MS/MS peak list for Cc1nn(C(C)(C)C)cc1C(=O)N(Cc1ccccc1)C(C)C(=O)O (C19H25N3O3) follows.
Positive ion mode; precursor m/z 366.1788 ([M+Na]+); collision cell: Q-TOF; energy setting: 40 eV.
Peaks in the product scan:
	91.0538 <564> = C7H7+
	91.0614 <111>
	105.0420 <312> = C4H6N2Na+
	106.9867 <22>
	109.0398 <999> = C5H5N2O+
	110.0382 <82>
	134.0947 <135>
	134.0984 <112> = C9H12N+
	149.0325 <397>
	165.1042 <191> = C9H13N2O+
	233.1547 <22>
